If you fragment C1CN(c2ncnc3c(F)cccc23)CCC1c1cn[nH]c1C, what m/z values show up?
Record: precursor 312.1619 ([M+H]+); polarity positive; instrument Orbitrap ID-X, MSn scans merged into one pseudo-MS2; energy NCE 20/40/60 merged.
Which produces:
intense (over 30%) at m/z 312.1618, 176.0617.
moderate (5 to 30%) at m/z 149.0508, 156.0555, 147.0351, 129.0446, 109.0758.
faint (up to 5%) at m/z 102.0337, 75.0228, 130.0399, 121.0757, 95.0600, 120.0443, 175.0540, 164.0616, 94.0648.
